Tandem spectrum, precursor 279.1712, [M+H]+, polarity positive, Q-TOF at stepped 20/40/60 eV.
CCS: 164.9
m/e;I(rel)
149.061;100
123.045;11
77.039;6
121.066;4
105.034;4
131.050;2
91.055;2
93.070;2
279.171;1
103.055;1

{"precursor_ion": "C15H23N2O3+", "fragments": "149.061 C9H9O2+; 123.045 C7H7O2+; 121.066 C8H9O+; 105.034 C7H5O+; 77.039 C6H5+", "formula": "C15H22N2O3", "smiles": "CN1CCOC(CNCc2ccc3c(c2)OCCO3)C1", "name": "[(2,3-dihydro-1,4-benzodioxin-6-yl)methyl][(4-methylmorpholin-2-yl)methyl]amine"}
